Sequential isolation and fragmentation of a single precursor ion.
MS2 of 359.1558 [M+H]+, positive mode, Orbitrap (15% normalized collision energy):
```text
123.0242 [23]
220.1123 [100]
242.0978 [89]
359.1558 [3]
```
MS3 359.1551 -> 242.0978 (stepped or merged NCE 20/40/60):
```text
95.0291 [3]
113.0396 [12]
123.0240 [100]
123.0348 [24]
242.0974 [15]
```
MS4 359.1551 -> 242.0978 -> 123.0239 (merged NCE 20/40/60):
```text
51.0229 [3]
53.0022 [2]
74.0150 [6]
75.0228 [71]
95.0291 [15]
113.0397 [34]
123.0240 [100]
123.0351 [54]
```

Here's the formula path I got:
C23H20FN2O+ -(C8H7N)-> C15H13FNO+ -(C8H9N)-> C7H4FO+
State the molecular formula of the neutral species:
C23H19FN2O
Proposed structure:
O=C(NCC(c1ccccc1)c1c[nH]c2ccccc12)c1ccc(F)cc1
Compound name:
4-fluoro-N-[2-(1H-indol-3-yl)-2-phenylethyl]benzamide
